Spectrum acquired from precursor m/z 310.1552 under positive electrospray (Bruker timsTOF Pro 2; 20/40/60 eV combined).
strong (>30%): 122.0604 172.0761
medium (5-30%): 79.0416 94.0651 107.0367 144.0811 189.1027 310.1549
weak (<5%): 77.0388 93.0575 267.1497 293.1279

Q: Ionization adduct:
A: [M+H]+
Q: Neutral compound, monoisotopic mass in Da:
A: 309.1477
Q: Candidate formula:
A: C18H19N3O2
Q: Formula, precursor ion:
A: C18H20N3O2+
Q: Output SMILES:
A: CCc1[nH]ccc1C(=O)NCc1cc2ccccc2n(C)c1=O
Q: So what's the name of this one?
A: 2-ethyl-N-[(1-methyl-2-oxo-1,2-dihydroquinolin-3-yl)methyl]-1H-pyrrole-3-carboxamide
